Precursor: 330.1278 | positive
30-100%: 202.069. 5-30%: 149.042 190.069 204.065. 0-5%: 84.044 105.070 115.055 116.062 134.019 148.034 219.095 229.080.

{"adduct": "[M+H]+", "formula": "C17H19N3O2S", "groups": "amide, lactam, benzene ring, thiazole", "smiles": "C(CNC(=O)C1CCC(=O)N1)c1nc(-c2ccccc2)c(C)s1", "name": "(2R)-N-[2-(5-methyl-4-phenyl-1,3-thiazol-2-yl)ethyl]-5-oxopyrrolidine-2-carboxamide", "instrument": "Bruker timsTOF Pro 2", "collision_energy": "40 eV", "ccs": "181.9"}
